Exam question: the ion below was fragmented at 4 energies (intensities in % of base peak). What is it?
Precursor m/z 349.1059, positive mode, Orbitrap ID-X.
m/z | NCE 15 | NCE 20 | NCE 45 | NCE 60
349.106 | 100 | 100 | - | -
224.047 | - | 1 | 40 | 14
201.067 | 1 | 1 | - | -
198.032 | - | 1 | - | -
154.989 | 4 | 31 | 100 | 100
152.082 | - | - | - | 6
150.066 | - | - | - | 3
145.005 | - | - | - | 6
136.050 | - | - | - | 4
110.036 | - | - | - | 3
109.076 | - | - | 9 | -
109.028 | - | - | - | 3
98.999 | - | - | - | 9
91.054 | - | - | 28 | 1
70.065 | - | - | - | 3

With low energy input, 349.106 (C16H18ClN4O3+) is the prominent product ion; with high energy input, 154.989 (C7H4ClO2+) is.
Determine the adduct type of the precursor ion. [M+H]+. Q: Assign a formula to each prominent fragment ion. 224.047 C11H11ClNO2+; 154.989 C7H4ClO2+. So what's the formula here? C16H17ClN4O3. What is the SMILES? COc1cc(N2CCN(C(=O)c3cc(O)ccc3Cl)CC2)ncn1.
